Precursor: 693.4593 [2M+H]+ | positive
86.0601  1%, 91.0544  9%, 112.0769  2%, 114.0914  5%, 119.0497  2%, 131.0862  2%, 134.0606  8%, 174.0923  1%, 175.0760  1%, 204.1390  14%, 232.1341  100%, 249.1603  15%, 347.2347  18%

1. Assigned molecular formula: C20H30N2O3
2. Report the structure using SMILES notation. CC1CN(C(=O)c2ccc(CNC3CCOCC3C)cc2)CC(C)O1
3. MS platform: Bruker timsTOF Pro 2
4. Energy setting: 60 eV
5. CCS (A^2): 278.6
